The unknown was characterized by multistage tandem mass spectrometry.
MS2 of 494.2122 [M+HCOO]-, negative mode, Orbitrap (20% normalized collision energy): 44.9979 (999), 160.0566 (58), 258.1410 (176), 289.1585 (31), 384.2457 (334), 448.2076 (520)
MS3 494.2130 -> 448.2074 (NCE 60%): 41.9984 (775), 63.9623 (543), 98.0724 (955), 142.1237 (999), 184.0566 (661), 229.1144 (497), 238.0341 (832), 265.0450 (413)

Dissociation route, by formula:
C24H33FN3O5S- -(CH2O2)-> C23H31FN3O3S-
Question: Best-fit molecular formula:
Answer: C23H32FN3O3S
Question: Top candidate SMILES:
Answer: CCCC(CCC)C(=O)N1CCCN(C2=NS(=O)(=O)C(c3ccc(F)cc3)=C2C)CC1
Question: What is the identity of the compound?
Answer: 1-{4-[5-(4-FLUOROPHENYL)-4-METHYL-1,1-DIOXIDO-3-ISOTHIAZOLYL]-1,4-DIAZEPAN-1-YL}-2-PROPYL-1-PENTANONE
